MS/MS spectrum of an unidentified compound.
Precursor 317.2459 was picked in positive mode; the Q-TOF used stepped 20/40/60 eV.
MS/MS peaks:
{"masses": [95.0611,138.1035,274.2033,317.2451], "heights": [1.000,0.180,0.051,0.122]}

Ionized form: [M+H]+
Identify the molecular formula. C17H28N6
Groups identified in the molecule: tertiary amine; piperidine; pyrazole
Give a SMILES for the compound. CN(Cc1cnn(C)c1)CC1CCCN(C)C1c1ccnn1C
